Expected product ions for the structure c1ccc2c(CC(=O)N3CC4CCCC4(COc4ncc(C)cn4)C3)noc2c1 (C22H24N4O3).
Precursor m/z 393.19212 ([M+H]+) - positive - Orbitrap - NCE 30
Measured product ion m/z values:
Low: [79.05393 [C6H7+], 160.03915 [C9H6NO2+], 189.06587 [C10H9N2O2+], 234.16059 [C13H20N3O+], 393.19299 [C22H25N4O3+]]
Mid: [177.06585 [C9H9N2O2+]]
High: [107.08522 [C8H11+], 111.05497 [C5H7N2O+], 124.11176 [C8H14N+], 283.14485 [C17H19N2O2+]]
